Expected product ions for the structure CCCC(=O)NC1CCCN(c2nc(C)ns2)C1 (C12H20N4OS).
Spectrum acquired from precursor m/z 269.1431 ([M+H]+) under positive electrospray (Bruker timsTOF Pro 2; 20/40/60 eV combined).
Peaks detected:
[m/z 84.082 (6)[C5H10N+] m/z 109.076 (7)[C6H9N2+] m/z 114.038 (9) m/z 126.103 (6) m/z 128.028 (18)[C4H6N3S+] m/z 182.075 (67)[C8H12N3S+] m/z 199.102 (72)[C8H15N4S+] m/z 269.144 (100)[C12H21N4OS+]]
